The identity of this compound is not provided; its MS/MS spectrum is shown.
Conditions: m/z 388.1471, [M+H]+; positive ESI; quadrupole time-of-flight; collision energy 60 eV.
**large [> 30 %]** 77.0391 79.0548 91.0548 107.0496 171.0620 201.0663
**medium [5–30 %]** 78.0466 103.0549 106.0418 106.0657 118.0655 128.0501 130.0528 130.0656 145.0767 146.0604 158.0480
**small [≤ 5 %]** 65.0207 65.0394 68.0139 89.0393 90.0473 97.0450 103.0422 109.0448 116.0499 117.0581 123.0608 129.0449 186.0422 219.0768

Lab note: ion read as [M+H]+, so M = 388.1471 - 1.0073 = 387.1398 Da.
formula_candidates=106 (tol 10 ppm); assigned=C20H19F2N3O3; error=+1.0 ppm; rdbe=12
Main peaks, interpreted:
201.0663 C11H9N2O2+, loss of C9H11F2NO
171.0620 C9H9F2O+, loss of C11H11N3O2
107.0496 C7H7O+, loss of C13H13F2N3O2
79.0548 C6H7+, loss of C14H13F2N3O3
77.0391 C6H5+, loss of C14H15F2N3O3; phenyl
Fragment-to-structure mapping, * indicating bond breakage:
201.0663 *C(=O)c1cc(=O)n(-c2ccc(C)cc2)[nH]1
171.0620 *Cc1cccc(OCC(F)F)c1
The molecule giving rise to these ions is Cc1ccc(-n2[nH]c(C(=O)NCc3cccc(OCC(F)F)c3)cc2=O)cc1 (C20H19F2N3O3).
